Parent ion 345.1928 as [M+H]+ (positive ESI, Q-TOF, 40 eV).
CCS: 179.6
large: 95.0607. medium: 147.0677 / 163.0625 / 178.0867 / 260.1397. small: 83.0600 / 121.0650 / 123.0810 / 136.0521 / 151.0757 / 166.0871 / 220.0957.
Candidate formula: C18H24N4O3
Structure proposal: COc1cc(OC)cc(N2CCC(N(C)Cc3ccnn3C)C2=O)c1
